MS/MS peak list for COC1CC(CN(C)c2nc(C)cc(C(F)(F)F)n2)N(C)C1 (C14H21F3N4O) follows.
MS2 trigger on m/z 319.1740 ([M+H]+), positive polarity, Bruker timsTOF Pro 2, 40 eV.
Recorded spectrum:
m/e | int % | Annotation
:-: | :-: | :-:
68.0500 | 4 | C4H6N+
79.0546 | 4 | C6H7+
80.0496 | 2 | C5H6N+
81.0573 | 8 | 
82.0647 | 4 | C5H8N+
84.0809 | 3 | C5H10N+
85.0650 | 5 | C5H9O+
86.0605 | 3 | C4H8NO+
94.0655 | 13 | C6H8N+
96.0811 | 52 | C6H10N+
100.0760 | 4 | C5H10NO+
113.0838 | 3 | 
128.1074 | 100 | C7H14NO+
204.0747 | 4 | C8H9F3N3+
230.0901 | 4 | C10H11F3N3+
256.1067 | 2 | C12H13F3N3+
CCS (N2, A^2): 161.6
